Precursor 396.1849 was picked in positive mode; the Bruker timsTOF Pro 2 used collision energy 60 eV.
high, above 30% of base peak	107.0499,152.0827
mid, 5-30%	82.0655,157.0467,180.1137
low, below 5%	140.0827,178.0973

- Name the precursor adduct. [M+H]+
- Fragmentation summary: 157.0467 C8H7F2O+
- Annotate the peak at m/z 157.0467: C8H7F2O+
- Formula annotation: C18H23F2N5O3
- Which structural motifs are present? urea; benzene ring
- Tentative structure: O=C(NCCCn1nc2n(c1=O)CCCC2)NCc1ccc(OC(F)F)cc1
